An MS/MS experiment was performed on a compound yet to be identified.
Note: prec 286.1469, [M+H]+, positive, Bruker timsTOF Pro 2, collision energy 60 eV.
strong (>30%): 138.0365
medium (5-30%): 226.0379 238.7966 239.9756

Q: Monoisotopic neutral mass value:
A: 285.1399
Q: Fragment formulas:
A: 138.0365 C7H8NS+
Q: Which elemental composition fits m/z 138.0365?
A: C7H8NS+
Q: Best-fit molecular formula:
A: C14H23NO3S
Q: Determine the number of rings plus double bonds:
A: 4
Q: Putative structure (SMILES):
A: CC(C)CC(NS(=O)(=O)CCOC)c1ccccc1
